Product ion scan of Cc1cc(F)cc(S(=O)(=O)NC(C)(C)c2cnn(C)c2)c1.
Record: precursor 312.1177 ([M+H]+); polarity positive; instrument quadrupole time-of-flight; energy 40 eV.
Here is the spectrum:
80.0498 [2] 83.0607 [12] 95.0607 [13] 107.0607 [3] 109.0452 [18] 123.0921 [100] 124.0875 [12] 173.0068 [2]
